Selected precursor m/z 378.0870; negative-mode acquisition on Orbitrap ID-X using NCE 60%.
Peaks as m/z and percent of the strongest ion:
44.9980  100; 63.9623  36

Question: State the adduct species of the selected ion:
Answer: [M+Cl]-
Question: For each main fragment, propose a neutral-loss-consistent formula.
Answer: 63.9623 O2S-
Question: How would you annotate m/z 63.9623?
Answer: O2S-
Question: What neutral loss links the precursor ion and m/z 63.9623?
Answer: C12H20ClF3N3O
Question: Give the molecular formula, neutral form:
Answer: C12H20F3N3O3S
Question: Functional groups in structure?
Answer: sulfone, tertiary amine, urea, pyrrolidine, trifluoromethyl
Question: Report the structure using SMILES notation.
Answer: FC(F)(F)CN1CCC(CNC(=O)N2CCS(=O)(=O)CC2)C1
